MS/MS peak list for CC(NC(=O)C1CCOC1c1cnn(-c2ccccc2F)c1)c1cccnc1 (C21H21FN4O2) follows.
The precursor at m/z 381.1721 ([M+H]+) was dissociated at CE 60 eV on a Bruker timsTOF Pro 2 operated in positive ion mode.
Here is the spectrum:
high [30-100%]	106.0655,149.0715
mid [5-30%]	77.0393,78.0346,79.0419,79.0545,80.0497,94.0659,95.0298,122.0410,134.0477,201.0829
